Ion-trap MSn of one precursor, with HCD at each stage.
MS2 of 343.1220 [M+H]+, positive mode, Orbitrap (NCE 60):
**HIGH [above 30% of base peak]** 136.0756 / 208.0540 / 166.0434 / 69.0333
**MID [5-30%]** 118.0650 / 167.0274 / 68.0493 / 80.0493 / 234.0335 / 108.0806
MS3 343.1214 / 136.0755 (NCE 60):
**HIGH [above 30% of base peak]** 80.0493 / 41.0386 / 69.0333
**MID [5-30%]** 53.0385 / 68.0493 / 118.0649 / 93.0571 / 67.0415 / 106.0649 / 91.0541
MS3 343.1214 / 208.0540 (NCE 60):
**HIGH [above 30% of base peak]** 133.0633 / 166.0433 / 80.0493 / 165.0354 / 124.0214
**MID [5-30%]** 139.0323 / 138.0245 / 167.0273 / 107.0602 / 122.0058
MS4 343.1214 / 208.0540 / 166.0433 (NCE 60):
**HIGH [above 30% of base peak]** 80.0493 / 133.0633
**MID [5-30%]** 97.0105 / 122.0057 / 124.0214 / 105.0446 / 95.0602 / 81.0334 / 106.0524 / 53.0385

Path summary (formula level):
C17H19N4O2S+, minus C9H9N3OS gives C8H10NO+
C17H19N4O2S+, minus C8H9NO gives C9H10N3OS+, minus C2H2O gives C7H8N3S+
{"formula": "C17H18N4O2S", "smiles": "CC(=O)Nc1ccc2nc(NC(=O)CCCn3cccc3)sc2c1"}
